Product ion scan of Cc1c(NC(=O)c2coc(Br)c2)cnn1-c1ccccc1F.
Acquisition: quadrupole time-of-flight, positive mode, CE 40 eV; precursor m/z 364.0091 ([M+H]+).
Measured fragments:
weak (≤ 5 %): 116.9342, 148.0565, 175.0674, 214.0904, 218.0731, 364.0096
medium (5–30 %): 136.0568, 144.9291
strong (> 30 %): 172.9239
